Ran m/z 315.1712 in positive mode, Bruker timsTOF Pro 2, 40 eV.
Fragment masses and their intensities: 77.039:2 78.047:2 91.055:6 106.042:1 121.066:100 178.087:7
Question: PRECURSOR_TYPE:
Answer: [M+H]+
Question: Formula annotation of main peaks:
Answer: 178.087 C10H12NO2+, 121.066 C8H9O+, 91.055 C7H7+
Question: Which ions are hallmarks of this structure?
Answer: 121.066 = methoxybenzyl; 91.055 = benzyl/tropylium; 77.039 = phenyl
Question: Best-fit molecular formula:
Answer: C18H22N2O3
Question: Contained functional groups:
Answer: methoxy, urea, benzene ring
Question: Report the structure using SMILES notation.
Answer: COc1ccc(CNC(=O)N(C)Cc2cccc(OC)c2)cc1
